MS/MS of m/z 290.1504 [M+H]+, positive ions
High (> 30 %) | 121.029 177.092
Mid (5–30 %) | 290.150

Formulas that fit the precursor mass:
C15H19N3O3 (+1.7 ppm), C11H23F3NO2P (+4.4 ppm), C9H20N7O2P (+5.2 ppm), C10H19F4N3O2 (+6.2 ppm); 19 CHNOPSFCl formulas within 10 ppm
So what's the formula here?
C15H19N3O3
Major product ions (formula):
177.092 C11H13O2+, 121.029 C7H5O2+
Identify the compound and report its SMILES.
CCc1nonc1NC(=O)c1ccc(OCC(C)C)cc1
MS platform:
Bruker timsTOF Pro 2
Which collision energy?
20 eV
Collision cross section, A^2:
172.9
